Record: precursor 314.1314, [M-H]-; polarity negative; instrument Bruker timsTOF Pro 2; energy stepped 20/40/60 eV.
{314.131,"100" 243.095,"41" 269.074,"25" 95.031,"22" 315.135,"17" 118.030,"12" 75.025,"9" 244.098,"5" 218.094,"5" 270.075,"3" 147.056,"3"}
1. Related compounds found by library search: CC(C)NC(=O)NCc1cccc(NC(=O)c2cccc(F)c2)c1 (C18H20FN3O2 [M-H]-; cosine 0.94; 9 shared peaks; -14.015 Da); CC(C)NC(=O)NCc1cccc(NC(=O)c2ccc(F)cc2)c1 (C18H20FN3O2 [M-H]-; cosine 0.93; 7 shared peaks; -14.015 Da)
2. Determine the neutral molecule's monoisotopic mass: 315.1383
3. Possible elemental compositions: C17H18FN3O2 (+1.2 ppm), C14H22ClF4N (+3.1 ppm), C17H21N3OS (-5.9 ppm); 34 CHNOPSFCl formulas within 10 ppm
4. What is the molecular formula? C17H18FN3O2
5. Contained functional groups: amide, urea, benzene ring, aryl fluoride
6. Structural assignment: CCNC(=O)NCc1cccc(NC(=O)c2cccc(F)c2)c1
